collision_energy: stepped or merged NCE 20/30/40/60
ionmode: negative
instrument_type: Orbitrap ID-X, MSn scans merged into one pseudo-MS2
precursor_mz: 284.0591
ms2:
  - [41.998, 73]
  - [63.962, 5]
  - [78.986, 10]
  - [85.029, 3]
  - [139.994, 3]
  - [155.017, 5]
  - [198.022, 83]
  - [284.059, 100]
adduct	[M-H]-
formula	C12H15NO5S
precursor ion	C12H14NO5S-
fragments	198.022 C8H8NO3S-, 78.986 CH3O2S-, 41.998 CNO-
smiles	c1(S(C)(=O)=O)ccc(C(=O)NCC(C)C(=O)O)cc1
